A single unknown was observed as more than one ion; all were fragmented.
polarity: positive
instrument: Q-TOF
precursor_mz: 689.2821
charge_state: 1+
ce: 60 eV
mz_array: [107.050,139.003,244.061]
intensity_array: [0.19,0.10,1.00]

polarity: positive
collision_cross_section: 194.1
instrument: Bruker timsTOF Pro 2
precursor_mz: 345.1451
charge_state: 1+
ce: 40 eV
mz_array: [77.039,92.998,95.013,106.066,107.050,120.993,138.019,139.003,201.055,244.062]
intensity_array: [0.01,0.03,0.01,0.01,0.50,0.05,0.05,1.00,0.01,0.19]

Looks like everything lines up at 344.1374 from 689.2821 as [2M+H]+, 344.1378 from 345.1451 as [M+H]+ neutral.
FORMULA: C18H20N2O5
FRAGMENTS: from the [M+H]+ precursor, 244.062 C13H10NO4+, 139.003 C6H3O4+, 138.019 C6H4NO3+, 120.993 C6HO3+, 92.998 C5HO2+
SMILES: c1oc(C(=O)Nc2ccc(CN(C(C)=O)C(C)C)cc2)cc1C(=O)O
